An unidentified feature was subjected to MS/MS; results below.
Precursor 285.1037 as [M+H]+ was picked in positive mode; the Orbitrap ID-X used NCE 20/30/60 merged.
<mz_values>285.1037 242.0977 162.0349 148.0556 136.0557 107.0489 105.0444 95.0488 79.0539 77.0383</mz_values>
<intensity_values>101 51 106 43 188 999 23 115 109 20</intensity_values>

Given [M+H]+, one obtains M = 285.1037 - 1.0073 = 284.0964 Da.
Candidates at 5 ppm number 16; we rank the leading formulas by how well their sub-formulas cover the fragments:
C16H13FN2O2 +1.1 ppm, 100%
C7H15F2N6O2P +0.7 ppm, 99%
C13H14F2N2O3 -2.9 ppm, 97%
C17H17O2P -0.7 ppm, 75%
Rather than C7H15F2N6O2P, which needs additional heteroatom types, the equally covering C16H13FN2O2 is selected (+1.1 ppm, RDBE 11).
Peak-by-peak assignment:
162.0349 C9H5FNO+, loss of C7H9NO
136.0557 C8H7FN+, loss of C8H7NO2
107.0489 C7H7O+, loss of C9H7FN2O
95.0488 C6H7O+, loss of C10H7FN2O
79.0539 C6H7+, loss of C10H7FN2O2
Substructures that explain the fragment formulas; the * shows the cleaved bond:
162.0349 *C(=O)c1cc2cc(F)ccc2[nH]1
136.0557 *c1cc2cc(F)ccc2[nH]1
107.0489 *Cc1cccc(O)c1
95.0488 *c1cccc(O)c1
Conclusion: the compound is O=C(NCc1cccc(O)c1)c1cc2cc(F)ccc2[nH]1, formula C16H13FN2O2.
